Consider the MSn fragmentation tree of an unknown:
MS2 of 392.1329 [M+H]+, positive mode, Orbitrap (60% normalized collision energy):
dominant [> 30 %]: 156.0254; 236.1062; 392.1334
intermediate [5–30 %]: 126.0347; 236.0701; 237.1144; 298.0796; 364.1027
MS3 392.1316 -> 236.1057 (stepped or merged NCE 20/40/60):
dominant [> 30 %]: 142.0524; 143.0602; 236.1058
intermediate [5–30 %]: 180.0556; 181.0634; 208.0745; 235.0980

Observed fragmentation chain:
C21H16F2N5O+ -(C7H4F2NO)-> C14H12N4+
{"formula": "C21H15F2N5O", "smiles": "Nc1ccc(F)c(C(=O)c2c[nH]c3ncc(-c4cnc(C5CC5)nc4)cc23)c1F"}
